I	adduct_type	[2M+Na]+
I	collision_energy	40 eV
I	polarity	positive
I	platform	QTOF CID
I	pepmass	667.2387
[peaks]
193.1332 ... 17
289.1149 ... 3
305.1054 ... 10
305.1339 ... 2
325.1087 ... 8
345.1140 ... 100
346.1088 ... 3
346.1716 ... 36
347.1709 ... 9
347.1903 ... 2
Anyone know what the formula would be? C15H16F2N4O2
